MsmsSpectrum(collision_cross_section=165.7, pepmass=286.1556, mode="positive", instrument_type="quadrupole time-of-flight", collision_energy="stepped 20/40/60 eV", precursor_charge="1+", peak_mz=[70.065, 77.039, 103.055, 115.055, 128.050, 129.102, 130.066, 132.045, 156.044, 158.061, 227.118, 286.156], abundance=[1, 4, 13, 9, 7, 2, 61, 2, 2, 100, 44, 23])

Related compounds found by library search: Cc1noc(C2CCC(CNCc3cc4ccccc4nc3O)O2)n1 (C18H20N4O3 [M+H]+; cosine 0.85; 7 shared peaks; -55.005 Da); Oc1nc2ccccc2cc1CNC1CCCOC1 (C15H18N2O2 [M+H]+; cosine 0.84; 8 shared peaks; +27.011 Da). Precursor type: [M+H]+. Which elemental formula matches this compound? C16H19N3O2. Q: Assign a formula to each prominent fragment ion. 227.118 C14H15N2O+, 158.061 C10H8NO+, 130.066 C9H8N+, 128.050 C9H6N+, 77.039 C6H5+. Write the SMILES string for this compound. CNC(=O)C1CCCN1Cc1cc2ccccc2[nH]c1=O. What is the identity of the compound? N-methyl-1-[(2-oxo-1,2-dihydroquinolin-3-yl)methyl]pyrrolidine-2-carboxamide.
